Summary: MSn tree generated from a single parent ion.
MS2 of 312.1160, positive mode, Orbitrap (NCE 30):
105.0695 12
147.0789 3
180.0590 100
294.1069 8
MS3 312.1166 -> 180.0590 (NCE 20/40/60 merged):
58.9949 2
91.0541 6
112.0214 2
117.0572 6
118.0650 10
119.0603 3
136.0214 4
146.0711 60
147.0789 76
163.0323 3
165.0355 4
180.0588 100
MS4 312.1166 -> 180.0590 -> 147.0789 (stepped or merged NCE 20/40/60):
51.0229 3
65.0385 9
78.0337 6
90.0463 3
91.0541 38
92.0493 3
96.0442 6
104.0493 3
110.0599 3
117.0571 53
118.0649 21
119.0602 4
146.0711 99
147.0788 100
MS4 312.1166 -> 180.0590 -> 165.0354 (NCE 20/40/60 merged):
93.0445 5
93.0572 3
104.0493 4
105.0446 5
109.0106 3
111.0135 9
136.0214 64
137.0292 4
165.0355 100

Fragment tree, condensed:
C17H18N3OS+ -(C9H8O)-> C8H10N3S+ -(HS)-> C8H9N3+
C17H18N3OS+ -(C9H8O)-> C8H10N3S+ -(CH3)-> C7H7N3S+
Q: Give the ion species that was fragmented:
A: [M+H]+
Q: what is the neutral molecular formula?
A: C17H17N3OS
Q: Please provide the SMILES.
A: Cc1sc(-c2ccn[nH]2)cc1NC(=O)CCc1ccccc1
Q: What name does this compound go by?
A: N-[2-METHYL-5-(1H-PYRAZOL-5-YL)THIOPHEN-3-YL]-3-PHENYLPROPANAMIDE
